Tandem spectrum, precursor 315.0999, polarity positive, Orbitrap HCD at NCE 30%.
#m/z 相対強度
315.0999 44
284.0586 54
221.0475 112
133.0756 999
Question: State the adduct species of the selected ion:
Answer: [M+H]+
Question: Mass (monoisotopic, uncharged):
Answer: 314.0934
Question: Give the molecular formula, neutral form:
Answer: C16H15ClN4O
Question: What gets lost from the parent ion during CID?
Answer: CH5N (methylamine) to 284.0586
Question: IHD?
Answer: 11
Question: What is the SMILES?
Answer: CN(c1nc2ccc(Cl)cc2o1)C1CN(c2ccccn2)C1
